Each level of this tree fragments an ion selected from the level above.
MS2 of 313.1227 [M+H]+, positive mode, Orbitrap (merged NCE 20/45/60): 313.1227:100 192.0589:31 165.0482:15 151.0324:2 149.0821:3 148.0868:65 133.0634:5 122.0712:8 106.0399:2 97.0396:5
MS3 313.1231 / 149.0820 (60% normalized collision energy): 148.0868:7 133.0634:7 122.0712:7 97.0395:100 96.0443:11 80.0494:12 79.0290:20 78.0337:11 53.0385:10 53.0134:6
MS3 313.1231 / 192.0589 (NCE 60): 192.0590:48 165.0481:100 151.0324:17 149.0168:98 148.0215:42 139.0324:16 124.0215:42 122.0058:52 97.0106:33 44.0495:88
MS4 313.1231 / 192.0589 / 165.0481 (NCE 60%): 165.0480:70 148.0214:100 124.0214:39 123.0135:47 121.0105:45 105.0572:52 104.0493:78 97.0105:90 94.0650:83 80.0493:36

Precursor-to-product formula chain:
C15H17N6S+, minus C8H8N2S gives C7H9N4+
C15H17N6S+, minus C6H7N3 gives C9H10N3S+, minus CHN gives C8H9N2S+
1. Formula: C15H16N6S
2. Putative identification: 2-(4-{7-methylthieno[3,2-d]pyrimidin-4-yl}piperazin-1-yl)pyrimidine
3. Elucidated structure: N1(c2ncccn2)CCN(c2ncnc3c(C)csc23)CC1
